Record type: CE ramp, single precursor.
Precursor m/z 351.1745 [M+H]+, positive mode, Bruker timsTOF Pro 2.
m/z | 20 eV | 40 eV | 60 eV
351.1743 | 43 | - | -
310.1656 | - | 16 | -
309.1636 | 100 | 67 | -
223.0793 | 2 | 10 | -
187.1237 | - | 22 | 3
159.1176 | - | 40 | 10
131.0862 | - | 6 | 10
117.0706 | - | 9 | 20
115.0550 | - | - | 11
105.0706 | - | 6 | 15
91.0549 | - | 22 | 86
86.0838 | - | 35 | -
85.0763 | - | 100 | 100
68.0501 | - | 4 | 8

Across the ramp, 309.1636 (C16H25N2O2S+) is the base peak at the low end and 85.0763 (C4H9N2+) at the high end.
Fragments	309.1636 C16H25N2O2S+; 223.0793 C12H15O2S+; 159.1176 C12H15+; 131.0862 C10H11+; 117.0706 C9H9+; 115.0550 C9H7+; 105.0706 C8H9+; 91.0549 C7H7+
Formula	C18H26N2O3S
Smiles	CC(=O)N1CCN(S(=O)(=O)c2ccc(C3CCCCC3)cc2)CC1
